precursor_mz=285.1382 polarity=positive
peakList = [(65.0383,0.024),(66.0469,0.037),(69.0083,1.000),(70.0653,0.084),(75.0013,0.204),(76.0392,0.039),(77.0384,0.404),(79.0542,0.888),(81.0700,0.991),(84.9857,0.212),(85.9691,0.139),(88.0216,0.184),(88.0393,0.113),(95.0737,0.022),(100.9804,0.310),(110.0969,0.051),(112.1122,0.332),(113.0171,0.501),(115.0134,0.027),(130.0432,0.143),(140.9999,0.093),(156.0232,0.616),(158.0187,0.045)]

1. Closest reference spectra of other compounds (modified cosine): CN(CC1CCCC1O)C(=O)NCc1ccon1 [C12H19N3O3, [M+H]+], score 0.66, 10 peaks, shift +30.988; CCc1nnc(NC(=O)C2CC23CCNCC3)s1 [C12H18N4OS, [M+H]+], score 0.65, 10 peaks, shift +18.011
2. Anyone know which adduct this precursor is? [M+H]+
3. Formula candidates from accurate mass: C12H20N4O2S (+0.8 ppm), C7H21ClN8S (+3.8 ppm), C9H18F2N4O4 (+4.6 ppm), C8H20N4O7 (-8.0 ppm); 25 CHNOPSFCl formulas within 10 ppm
4. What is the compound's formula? C12H20N4O2S
5. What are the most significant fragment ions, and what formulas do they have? 156.0232 C5H6N3OS+, 130.0432 C4H8N3S+, 113.0171 C4H5N2S+, 112.1122 C7H14N+, 84.9857 C2HN2S+, 81.0700 C6H9+, 79.0542 C6H7+, 69.0083 C2HN2O+
6. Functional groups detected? alcohol, urea
7. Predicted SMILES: CCc1nnc(NC(=O)N(C)CC2(O)CCCC2)s1
8. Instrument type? Bruker timsTOF Pro 2
9. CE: 60 eV
10. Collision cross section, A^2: 165.0
